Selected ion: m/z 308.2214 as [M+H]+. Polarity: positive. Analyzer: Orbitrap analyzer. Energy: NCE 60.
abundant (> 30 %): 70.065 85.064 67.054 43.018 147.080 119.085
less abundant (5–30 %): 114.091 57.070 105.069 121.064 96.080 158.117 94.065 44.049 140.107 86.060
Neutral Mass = 307.2147
Fragments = 147.080 C10H11O+; 85.064 C5H9O+; 70.065 C4H8N+; 67.054 C5H7+; 43.018 C2H3O+
Formula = C18H29NO3
Groups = alcohol, secondary amine, benzene ring
Smiles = Cc1ccc(C(C)C)c(OCC(O)CNCC2CCCO2)c1
Name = 1-(2-isopropyl-5-methylphenoxy)-3-[(tetrahydro-2-furanylmethyl)amino]-2-propanol
